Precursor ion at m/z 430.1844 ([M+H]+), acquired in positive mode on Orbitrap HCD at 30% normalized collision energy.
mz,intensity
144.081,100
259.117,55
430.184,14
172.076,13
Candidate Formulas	C22H22F3N5O (-1.2 ppm), C21H26F3NO5 (+1.9 ppm), C21H29F2NO4S (-3.3 ppm), C14H29FN5O7P (-4.1 ppm), C15H27F3N5O4P (+4.3 ppm); 66 CHNOPSFCl formulas within 5 ppm
Formula	C22H22F3N5O
Smiles	Cn1cc(CC(=O)N2CC3CN(c4nccc(C(F)(F)F)n4)CC3C2)c2ccccc21
